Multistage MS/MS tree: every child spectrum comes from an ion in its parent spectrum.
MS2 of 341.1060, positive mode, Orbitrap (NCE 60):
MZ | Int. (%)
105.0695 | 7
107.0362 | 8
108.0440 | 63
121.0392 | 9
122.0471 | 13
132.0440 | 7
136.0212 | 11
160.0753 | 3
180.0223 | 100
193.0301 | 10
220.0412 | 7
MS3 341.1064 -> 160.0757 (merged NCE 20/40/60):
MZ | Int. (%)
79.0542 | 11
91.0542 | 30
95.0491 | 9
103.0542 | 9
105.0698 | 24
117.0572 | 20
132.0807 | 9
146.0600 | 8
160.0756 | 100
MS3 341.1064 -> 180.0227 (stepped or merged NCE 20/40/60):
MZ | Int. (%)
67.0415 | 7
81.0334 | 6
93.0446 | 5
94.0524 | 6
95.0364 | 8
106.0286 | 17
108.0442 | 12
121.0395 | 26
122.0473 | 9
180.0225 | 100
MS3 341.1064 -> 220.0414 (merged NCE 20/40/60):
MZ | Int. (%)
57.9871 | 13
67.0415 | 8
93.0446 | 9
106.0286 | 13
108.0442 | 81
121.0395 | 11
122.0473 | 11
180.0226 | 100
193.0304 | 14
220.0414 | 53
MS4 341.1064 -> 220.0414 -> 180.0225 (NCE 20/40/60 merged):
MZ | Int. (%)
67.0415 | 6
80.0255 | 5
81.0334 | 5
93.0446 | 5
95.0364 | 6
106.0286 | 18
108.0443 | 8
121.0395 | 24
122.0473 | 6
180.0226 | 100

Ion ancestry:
C17H17N4O2S+ -(C8H9O)-> C9H8N4OS+ -(C2H2N)-> C7H6N3OS+
Which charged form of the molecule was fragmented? [M+H]+. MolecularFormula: C17H16N4O2S. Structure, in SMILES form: c1cc(C)c(C)cc1OCc1nn2c(-c3ccoc3C)nnc2s1. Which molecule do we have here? 6-[(3,4-dimethylphenoxy)methyl]-3-(2-methylfuran-3-yl)-[1,2,4]triazolo[3,4-b][1,3,4]thiadiazole.
